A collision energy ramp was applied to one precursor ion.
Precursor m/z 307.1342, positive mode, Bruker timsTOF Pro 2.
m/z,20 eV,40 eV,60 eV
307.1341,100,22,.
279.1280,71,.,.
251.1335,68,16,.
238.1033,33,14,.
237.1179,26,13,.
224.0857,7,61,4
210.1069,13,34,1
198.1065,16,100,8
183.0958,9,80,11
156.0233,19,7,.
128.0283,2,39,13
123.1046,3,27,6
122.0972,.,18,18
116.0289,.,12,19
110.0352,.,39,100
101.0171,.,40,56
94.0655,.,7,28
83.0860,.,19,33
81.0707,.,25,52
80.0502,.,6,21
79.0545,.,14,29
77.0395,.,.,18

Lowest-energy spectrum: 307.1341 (C13H19N6OS+) on top. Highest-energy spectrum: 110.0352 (C4H4N3O+) on top.
ADDUCT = [M+H]+
FRAGMENTS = 224.0857 C10H14N3OS+; 198.1065 C9H16N3S+; 183.0958 C9H15N2S+; 156.0233 C5H6N3OS+; 128.0283 C4H6N3S+; 116.0289 C3H6N3S+; 110.0352 C4H4N3O+; 101.0171 C3H5N2S+
FORMULA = C13H18N6OS
SMILES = Cc1n[nH]nc1C(=O)Nc1nnc(CC2CCCCC2)s1
NAME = N-[5-(cyclohexylmethyl)-1,3,4-thiadiazol-2-yl]-5-methyl-2H-1,2,3-triazole-4-carboxamide
